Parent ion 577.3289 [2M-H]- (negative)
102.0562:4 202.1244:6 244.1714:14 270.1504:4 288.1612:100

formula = C17H23NO3
fragments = 288.1612 C17H22NO3-; 270.1504 C17H20NO2-; 244.1714 C16H22NO-; 202.1244 C13H16NO-; 102.0562 C4H8NO2-
groups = carboxylic acid, amide, benzene ring
smiles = O=C(O)CCCNC(=O)C1CCC(c2ccccc2)CC1
name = 4-[(4-phenylcyclohexyl)formamido]butanoic acid
instrument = Bruker timsTOF Pro 2
collision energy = 20/40/60 eV combined
ccs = 247.2
